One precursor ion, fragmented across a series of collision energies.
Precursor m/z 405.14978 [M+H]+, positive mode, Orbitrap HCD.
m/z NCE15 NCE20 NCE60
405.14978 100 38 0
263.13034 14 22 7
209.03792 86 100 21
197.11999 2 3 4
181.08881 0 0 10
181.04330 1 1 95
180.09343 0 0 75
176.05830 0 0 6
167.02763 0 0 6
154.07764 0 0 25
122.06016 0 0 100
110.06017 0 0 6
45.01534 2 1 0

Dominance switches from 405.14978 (C18H22FN6O2S+) to 122.06016 (C7H8NO+) across the collision energy range.
Fragments: 263.13034 C13H16FN4O+; 209.03792 C9H9N2O2S+; 181.08881 C8H10FN4+; 181.04330 C8H9N2OS+; 180.09343 C9H11FN3+; 154.07764 C7H9FN3+; 122.06016 C7H8NO+
Formula: C18H21FN6O2S
Smiles: Cc1ncnc(N2CCN(C(=O)CC3CSc4ncc(C)c(=O)n43)CC2)c1F
